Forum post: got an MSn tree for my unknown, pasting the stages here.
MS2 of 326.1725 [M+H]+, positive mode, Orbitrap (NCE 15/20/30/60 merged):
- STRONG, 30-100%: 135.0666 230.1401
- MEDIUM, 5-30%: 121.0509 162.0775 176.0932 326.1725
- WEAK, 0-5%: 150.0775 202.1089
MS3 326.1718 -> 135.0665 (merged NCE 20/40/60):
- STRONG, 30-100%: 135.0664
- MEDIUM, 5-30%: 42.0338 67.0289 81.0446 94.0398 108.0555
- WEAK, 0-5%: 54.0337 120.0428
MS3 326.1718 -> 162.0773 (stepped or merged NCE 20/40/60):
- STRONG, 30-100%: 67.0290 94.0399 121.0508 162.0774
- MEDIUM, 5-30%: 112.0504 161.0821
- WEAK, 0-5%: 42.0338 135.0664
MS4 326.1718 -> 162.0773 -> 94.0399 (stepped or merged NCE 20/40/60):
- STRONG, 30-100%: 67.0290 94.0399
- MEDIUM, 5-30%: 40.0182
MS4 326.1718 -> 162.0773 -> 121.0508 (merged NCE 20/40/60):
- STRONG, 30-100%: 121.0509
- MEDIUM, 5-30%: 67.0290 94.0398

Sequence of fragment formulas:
C16H20N7O+ -(C10H13N3O)-> C6H7N4+
C16H20N7O+ -(C9H12N2O)-> C7H8N5+ -(C2H3N)-> C5H5N4+
- Which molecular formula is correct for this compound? C16H19N7O
- Predicted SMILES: Cc1nnc2c(N3CCCC(COc4ncccn4)C3)nccn12
